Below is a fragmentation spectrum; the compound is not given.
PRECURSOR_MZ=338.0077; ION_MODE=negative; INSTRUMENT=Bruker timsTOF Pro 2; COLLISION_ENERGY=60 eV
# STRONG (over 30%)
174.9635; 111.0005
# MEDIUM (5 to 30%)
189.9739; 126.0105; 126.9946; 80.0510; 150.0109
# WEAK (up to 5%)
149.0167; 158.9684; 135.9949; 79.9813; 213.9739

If [M-H]- is correct, the neutral compound is 338.0077 + 1.0073 = 339.0150 Da.
Mass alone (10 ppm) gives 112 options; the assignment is C12H12ClF2NO4S, error +1.8 ppm, RDBE 6.
Top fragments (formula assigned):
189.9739 C6H5ClNO2S-, loss of C6H6F2O2
126.9946 C6H4ClO-, loss of C6H7F2NO3S
111.0005 C6H4Cl-, loss of C6H7F2NO4S
80.0510 C5H6N-, loss of C7H5ClF2O4S
Matched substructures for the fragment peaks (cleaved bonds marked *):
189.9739 *NS(=O)(=O)c1cc(Cl)ccc1*
111.0005 *c1ccc(Cl)cc1*
Verdict: CC1(NS(=O)(=O)c2cc(Cl)ccc2C(=O)O)CC(F)(F)C1 (formula C12H12ClF2NO4S).
